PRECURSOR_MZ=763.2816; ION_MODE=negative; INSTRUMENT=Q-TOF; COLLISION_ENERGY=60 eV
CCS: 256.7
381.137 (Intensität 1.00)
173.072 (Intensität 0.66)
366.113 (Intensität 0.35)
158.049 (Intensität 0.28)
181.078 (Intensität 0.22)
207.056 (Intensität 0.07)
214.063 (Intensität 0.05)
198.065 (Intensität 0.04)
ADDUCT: [2M-H]-
FORMULA: C20H19FN4O3
SMILES: COc1ccc(-c2n[nH]cc2C(=O)NCCNC(=O)c2ccc(F)cc2)cc1
